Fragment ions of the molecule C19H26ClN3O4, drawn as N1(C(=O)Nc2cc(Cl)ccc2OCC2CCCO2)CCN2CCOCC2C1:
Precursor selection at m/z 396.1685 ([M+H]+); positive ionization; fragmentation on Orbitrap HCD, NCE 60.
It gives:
BIG PEAKS [over 30%]: [143.118]
MID-SIZE PEAKS [5 to 30%]: [56.049,58.065,70.065,100.076,141.102,169.097]
SMALL PEAKS [up to 5%]: [86.060,97.076,98.060,99.092,126.079]
